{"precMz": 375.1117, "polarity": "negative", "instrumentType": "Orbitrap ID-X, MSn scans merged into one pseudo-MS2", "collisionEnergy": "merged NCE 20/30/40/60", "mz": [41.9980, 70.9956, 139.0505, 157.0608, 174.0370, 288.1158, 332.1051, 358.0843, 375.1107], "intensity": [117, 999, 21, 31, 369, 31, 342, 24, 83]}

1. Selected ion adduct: [M-H]-
2. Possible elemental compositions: C13H16N10O2S (+3.0 ppm), C20H17ClN6 (-3.6 ppm), C17H20N4O4S (-4.1 ppm), C22H20ClF3 (-4.2 ppm); 62 CHNOPSFCl formulas within 5 ppm
3. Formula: C17H20N4O4S
4. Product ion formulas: 332.1051 C16H18N3O3S-, 288.1158 C15H18N3OS-, 174.0370 C10H8NS-, 157.0608 C6H9N2O3-, 41.9980 CNO-
5. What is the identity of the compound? EiM08-03954
6. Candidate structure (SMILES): Cc1nc(-c2ccccc2)sc1C(=O)NC(CCCNC(N)=O)C(=O)O
